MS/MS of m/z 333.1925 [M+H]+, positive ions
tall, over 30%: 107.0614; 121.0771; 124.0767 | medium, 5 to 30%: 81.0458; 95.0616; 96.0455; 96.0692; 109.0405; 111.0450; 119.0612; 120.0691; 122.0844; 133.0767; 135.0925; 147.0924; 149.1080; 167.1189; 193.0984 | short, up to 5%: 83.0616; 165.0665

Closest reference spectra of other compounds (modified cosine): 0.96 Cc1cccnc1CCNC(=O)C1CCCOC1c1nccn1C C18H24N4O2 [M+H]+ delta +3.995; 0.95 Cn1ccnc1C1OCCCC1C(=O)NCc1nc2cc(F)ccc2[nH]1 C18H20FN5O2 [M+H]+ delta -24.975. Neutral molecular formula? C17H24N4O3. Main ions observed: 167.1189 C9H15N2O+; 147.0924 C9H11N2+; 124.0767 C7H10NO+; 122.0844 C7H10N2+; 121.0771 C7H9N2+; 120.0691 C7H8N2+; 111.0450 C6H7O2+; 107.0614 C6H7N2+. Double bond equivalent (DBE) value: 8. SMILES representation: CCc1nc(C)c(CNC(=O)C2CCCOC2c2nccn2C)o1. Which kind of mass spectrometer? Bruker timsTOF Pro 2. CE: 60 eV. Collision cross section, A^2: 179.9.
